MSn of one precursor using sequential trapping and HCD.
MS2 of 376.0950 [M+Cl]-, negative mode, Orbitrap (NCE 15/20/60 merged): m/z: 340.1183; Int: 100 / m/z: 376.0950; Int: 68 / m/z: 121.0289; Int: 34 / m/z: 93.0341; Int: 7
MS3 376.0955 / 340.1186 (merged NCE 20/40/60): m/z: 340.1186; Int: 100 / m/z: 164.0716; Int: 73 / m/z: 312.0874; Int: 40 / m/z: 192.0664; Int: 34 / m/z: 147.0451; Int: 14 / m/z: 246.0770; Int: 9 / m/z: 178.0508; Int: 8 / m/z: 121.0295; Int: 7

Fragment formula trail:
C19H19ClNO5-, minus ClH gives C19H18NO5-
- Give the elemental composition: C19H19NO5
- Assigned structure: COC(=O)c1ccc(C(=O)NCC2(O)CCOc3ccccc32)cc1
